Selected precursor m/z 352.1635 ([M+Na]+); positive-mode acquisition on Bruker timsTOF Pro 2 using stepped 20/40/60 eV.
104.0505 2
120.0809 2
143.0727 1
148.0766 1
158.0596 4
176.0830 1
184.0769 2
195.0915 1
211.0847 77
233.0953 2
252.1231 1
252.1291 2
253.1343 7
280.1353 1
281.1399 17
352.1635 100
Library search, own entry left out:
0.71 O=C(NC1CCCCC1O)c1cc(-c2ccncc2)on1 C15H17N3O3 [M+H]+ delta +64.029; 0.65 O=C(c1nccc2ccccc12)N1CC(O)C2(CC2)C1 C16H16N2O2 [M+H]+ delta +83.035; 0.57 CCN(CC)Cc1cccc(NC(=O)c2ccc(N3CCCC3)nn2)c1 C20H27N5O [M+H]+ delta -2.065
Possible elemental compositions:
C18H23N3O3 (+1.0 ppm), C11H29ClN5O2P (-1.4 ppm), C16H20FN7 (-6.5 ppm), C11H28FN5OS2 (+7.1 ppm), C16H22F3N3O (+8.5 ppm); 36 CHNOPSFCl formulas within 10 ppm
Give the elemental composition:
C18H23N3O3
Precursor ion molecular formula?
C18H23N3NaO3+
What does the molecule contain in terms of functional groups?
alcohol; urea; benzene ring
Elucidated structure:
Cc1ccc(-c2cc(CNC(=O)NC3CCC(O)CC3)on2)cc1
What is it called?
1-(4-hydroxycyclohexyl)-3-{[3-(4-methylphenyl)-1,2-oxazol-5-yl]methyl}urea
